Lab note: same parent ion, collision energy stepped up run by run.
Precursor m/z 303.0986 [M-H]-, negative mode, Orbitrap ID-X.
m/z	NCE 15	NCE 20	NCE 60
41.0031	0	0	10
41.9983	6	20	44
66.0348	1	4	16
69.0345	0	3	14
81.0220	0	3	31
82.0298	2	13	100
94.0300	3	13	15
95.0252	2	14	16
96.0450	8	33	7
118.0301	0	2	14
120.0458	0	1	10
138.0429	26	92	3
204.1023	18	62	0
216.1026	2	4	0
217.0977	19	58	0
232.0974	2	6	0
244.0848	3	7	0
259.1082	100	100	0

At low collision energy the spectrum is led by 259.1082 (C14H15N2O3-); at high energy, 82.0298 (C4H4NO-) takes over.
- Assign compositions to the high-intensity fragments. 259.1082 C14H15N2O3-; 217.0977 C12H13N2O2-; 138.0429 C6H6N2O2-; 120.0458 C7H6NO-; 118.0301 C7H4NO-; 96.0450 C5H6NO-; 95.0252 C4H3N2O-; 94.0300 C5H4NO-
- Chemical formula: C15H16N2O5
- Candidate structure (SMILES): COc1ccc(C(NC(=O)Cc2cc(C)on2)C(=O)O)cc1
